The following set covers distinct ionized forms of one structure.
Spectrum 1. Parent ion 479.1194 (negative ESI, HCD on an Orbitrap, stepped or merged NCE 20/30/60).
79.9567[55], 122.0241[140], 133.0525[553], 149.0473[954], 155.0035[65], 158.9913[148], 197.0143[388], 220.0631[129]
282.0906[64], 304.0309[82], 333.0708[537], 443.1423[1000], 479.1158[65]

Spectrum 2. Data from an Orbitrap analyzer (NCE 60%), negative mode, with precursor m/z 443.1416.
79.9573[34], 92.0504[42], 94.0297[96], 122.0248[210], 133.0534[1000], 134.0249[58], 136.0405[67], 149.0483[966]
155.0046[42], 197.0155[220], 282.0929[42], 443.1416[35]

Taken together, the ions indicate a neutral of 444.1500 from 479.1194 as [M+Cl]-, 444.1489 from 443.1416 as [M-H]-.
1. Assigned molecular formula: C18H28N4O5S2
2. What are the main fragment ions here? from the [M+Cl]- precursor, 443.1423 C18H27N4O5S2-; 79.9567 O3S-
3. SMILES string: CC(=O)Nc1ccc(S(=O)(=O)N2CCN(S(=O)(=O)N3CCCCCC3)CC2)cc1
